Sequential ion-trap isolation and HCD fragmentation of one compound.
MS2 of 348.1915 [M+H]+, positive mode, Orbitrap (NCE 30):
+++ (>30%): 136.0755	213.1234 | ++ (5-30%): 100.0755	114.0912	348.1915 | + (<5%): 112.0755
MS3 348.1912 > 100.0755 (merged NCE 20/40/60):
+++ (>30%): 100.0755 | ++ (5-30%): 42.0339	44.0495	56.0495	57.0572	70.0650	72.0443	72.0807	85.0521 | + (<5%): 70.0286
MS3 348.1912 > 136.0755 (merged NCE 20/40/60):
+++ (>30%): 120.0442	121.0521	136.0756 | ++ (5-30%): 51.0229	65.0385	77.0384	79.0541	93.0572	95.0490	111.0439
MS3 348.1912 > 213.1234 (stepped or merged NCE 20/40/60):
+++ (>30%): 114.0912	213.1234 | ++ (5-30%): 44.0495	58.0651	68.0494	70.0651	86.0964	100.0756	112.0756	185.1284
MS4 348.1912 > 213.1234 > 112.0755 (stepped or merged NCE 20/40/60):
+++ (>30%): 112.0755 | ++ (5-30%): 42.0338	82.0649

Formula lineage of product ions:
C18H26N3O4+ -(C13H16N2O3)-> C5H10NO+
C18H26N3O4+ -(C10H16N2O3)-> C8H10NO+
C18H26N3O4+ -(C8H9NO)-> C10H17N2O3+ -(C4H7NO2)-> C6H10NO+
1. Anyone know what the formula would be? C18H25N3O4
2. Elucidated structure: COc1ccccc1N1CC(C(=O)NCC2CN(C)CCO2)CC1=O
